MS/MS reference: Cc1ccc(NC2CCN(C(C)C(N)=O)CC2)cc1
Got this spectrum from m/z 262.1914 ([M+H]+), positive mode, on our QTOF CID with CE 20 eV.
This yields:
98.0971 278 C6H12N+
101.0716 79 C4H9N2O+
110.0971 394 C7H12N+
155.1187 999 C8H15N2O+
160.1128 34 C11H14N+
217.1708 80 C14H21N2+
262.1913 293 C15H24N3O+
Ion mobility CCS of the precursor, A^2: 161.7
